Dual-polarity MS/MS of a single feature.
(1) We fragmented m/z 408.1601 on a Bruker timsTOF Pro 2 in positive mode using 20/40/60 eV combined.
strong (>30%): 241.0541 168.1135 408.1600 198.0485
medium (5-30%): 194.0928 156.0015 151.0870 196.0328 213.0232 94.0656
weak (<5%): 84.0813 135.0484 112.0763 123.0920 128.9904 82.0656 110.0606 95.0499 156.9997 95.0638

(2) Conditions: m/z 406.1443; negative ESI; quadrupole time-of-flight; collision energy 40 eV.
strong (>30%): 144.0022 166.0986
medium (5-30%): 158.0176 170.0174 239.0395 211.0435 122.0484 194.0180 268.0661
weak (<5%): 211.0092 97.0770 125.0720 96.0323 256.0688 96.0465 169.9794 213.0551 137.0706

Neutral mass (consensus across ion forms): 407.1528 from 408.1601 as [M+H]+; 407.1516 from 406.1443 as [M-H]-
What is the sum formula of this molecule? C19H23ClFN5O2. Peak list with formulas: from the [M-H]- precursor, 239.0395 C11H9ClFN2O-, 170.0174 C8H6ClFN-, 166.0986 C8H12N3O-, 158.0176 C7H6ClFN-, 144.0022 C6H4ClFN-. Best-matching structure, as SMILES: Cc1noc(C2CCN(C(=O)NC3CCN(c4ccc(Cl)c(F)c4)C3)CC2)n1.
